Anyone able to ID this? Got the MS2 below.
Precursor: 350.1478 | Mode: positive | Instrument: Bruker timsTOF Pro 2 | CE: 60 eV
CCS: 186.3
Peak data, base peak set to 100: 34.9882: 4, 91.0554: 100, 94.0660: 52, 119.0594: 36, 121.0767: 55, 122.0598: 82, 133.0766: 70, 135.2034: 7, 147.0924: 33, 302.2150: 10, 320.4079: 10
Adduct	[M+Na]+
Formula	C18H21N3O3
Smiles	c1(C2CC2)noc(C2C(C)OCCN2C(=O)c2ccccc2C)n1
